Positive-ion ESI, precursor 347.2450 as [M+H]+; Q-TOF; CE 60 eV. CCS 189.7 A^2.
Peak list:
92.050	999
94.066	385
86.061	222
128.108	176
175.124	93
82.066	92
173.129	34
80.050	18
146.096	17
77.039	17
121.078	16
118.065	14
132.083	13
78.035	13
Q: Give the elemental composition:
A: C19H30N4O2
Q: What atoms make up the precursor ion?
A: C19H31N4O2+
Q: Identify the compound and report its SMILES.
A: CC(C)N1CCOC(C(=O)NC2CCN(Cc3cccnc3)CC2)C1
